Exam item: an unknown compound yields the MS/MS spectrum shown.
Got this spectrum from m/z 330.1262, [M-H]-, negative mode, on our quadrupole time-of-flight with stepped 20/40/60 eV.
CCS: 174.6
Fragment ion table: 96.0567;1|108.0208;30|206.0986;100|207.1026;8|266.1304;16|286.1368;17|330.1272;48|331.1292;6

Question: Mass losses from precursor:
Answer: CO2 (carbon dioxide) to 286.1368
Question: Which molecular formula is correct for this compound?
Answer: C17H18FN3O3
Question: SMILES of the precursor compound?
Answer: c1(C2(C(=O)Nc3ccn(CC(=O)O)n3)CC2(C)C)ccc(F)cc1
Question: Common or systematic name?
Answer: 2-{3-[1-(4-fluorophenyl)-2,2-dimethylcyclopropaneamido]-1H-pyrazol-1-yl}acetic acid
